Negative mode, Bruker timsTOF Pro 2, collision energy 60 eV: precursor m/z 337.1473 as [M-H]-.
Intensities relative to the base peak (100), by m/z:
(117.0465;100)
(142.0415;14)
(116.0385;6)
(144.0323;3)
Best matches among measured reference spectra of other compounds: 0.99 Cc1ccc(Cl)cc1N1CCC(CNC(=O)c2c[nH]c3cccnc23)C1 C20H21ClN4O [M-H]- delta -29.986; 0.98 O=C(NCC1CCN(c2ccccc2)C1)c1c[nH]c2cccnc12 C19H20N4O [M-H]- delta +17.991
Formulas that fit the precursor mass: C19H19FN4O (+0.8 ppm), C11H26N6O2S2 (-3.8 ppm), C15H28Cl2N2O2 (+5.3 ppm), C20H28Cl2 (-6.6 ppm), C15H25ClF2N2O2 (-7.9 ppm); 49 CHNOPSFCl formulas within 10 ppm
Write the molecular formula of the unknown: C19H19FN4O
Candidate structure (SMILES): c1ccc(F)c(N2CCC(CNC(=O)c3c[nH]c4cccnc34)C2)c1
